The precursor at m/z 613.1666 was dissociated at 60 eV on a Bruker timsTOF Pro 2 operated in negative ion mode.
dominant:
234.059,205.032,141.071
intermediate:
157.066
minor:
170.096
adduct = [2M-H]-
formula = C15H17NO4S
fragments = 234.059 C12H12NO2S-
smiles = C(C)(C(=O)O)N(C)S(=O)(=O)c1ccc2cc(C)ccc2c1
name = 2-(N-methyl-6-methylnaphthalene-2-sulfonamido)propanoic acid
